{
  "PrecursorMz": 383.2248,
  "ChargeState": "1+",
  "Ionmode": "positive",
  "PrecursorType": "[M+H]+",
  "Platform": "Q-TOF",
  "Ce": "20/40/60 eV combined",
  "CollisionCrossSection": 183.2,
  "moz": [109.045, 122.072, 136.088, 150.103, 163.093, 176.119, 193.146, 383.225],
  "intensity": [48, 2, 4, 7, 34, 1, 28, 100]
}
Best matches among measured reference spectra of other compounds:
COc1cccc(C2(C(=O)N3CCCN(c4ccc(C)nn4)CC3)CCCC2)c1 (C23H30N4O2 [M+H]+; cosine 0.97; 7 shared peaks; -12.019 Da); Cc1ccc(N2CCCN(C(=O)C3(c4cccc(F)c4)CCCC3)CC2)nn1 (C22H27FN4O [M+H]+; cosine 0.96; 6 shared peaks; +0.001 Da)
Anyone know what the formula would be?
C22H27FN4O
Can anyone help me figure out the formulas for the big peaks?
163.093 C11H12F+; 109.045 C7H6F+
Proposed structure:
Cc1ccc(N2CCCN(C(=O)C3(c4ccc(F)cc4)CCCC3)CC2)nn1
